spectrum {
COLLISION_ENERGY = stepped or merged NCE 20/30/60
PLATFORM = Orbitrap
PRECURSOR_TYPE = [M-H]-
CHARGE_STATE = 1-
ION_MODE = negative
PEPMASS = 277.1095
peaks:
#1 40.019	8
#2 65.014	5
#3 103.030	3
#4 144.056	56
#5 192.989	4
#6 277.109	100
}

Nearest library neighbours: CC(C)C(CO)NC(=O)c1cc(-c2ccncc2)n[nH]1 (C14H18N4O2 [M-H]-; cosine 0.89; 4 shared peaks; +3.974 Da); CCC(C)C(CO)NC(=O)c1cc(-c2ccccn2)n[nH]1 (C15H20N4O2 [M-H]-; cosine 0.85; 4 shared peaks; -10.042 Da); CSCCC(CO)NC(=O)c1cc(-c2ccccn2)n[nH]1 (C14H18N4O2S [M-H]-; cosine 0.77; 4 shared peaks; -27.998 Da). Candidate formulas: C16H14N4O (+0.1 ppm), C13H23FOS2 (-2.4 ppm), C11H14F4N4 (+4.7 ppm); 11 CHNOPSFCl formulas within 5 ppm. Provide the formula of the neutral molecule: C16H14N4O. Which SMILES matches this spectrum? c1ccccc1CNC(=O)c1cc(-c2ccncc2)n[nH]1.
